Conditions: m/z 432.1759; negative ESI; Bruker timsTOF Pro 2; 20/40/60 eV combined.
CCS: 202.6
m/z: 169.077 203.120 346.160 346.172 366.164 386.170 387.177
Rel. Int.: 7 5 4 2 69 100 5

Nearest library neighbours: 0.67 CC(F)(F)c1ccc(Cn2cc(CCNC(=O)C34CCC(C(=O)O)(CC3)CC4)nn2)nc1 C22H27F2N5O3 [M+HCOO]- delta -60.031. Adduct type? [M+HCOO]-. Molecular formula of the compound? C18H24F3N3O3. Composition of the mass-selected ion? C19H25F3N3O5-. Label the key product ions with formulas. 386.170 C18H23F3N3O3-, 366.164 C18H22F2N3O3-. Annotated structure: O=C(NC1CCN(C(=O)c2ccco2)CC1)C1CCCN(CC(F)(F)F)C1.
